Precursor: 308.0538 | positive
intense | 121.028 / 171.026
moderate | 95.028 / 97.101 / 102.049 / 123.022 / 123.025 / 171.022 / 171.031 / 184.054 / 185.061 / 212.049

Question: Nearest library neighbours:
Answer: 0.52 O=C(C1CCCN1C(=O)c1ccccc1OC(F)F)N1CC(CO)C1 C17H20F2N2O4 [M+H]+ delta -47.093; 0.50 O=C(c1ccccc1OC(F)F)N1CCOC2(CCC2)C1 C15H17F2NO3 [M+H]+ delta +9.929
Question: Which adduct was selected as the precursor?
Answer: [M+H-CH3OH]+
Question: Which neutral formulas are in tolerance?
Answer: C16H12F3NO4 (+2.6 ppm), C11H13N7O4S (-6.6 ppm), C7H20ClFN5O3PS (+9.0 ppm); 92 CHNOPSFCl formulas within 10 ppm
Question: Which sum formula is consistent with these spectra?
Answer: C16H12F3NO4
Question: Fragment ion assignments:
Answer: 212.049 C13H7FNO+, 184.054 C12H7FN+, 121.028 C7H5O2+
Question: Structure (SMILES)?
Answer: COC(=O)c1cc(NC(=O)c2ccccc2OC(F)F)ccc1F
Question: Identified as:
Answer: methyl 5-[2-(difluoromethoxy)benzamido]-2-fluorobenzoate
Question: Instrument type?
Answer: Bruker timsTOF Pro 2
Question: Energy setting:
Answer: 40 eV
Question: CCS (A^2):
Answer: 161.4
